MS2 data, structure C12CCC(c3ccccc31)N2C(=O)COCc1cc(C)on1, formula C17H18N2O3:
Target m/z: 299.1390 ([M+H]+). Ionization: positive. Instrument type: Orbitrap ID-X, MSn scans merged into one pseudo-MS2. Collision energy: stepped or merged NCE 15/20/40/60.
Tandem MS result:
<5%: 41.0386, 145.0645 | 5-30%: 96.0444, 128.0619, 171.0762 | >30%: 43.0179, 114.0548, 126.0547, 129.0696, 154.0495
